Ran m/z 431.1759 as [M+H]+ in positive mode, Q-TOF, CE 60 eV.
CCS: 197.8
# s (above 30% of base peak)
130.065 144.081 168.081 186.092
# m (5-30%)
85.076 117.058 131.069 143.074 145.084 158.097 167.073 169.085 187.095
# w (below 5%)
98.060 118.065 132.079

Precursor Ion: C21H27N4O4S+
Formula: C21H26N4O4S
Rdbe: 11
Groups: amide, sulfonamide, benzene ring, indole, piperazine
Smiles: Cc1noc(C)c1S(=O)(=O)N1CCN(C(=O)CCCc2c[nH]c3ccccc23)CC1
